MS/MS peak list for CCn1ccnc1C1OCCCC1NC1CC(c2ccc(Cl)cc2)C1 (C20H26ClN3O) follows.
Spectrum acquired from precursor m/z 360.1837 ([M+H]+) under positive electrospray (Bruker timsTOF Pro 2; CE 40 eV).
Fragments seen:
81.0452(46) 82.0531(40) 97.0765(22) 109.0768(274) 110.0843(145) 111.0919(62) 123.0925(49) 125.0164(41) 129.0709(89) 130.0785(143) 137.0715(56) 149.1081(50) 151.0876(216) 151.1237(66) 161.1079(30) 165.0474(176) 179.1188(1000)
Ion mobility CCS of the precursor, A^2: 192.8
